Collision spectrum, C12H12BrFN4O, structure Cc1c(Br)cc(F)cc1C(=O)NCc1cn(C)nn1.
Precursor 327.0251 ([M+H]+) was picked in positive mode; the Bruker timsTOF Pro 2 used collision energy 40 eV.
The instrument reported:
107.030	3
108.038	11
186.956	76
214.951	100
